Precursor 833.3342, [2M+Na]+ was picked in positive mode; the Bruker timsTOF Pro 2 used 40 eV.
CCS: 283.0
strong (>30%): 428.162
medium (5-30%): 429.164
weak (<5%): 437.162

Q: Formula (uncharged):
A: C20H27N3O4S
Q: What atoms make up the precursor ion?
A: C40H54N6NaO8S2+
Q: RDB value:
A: 9
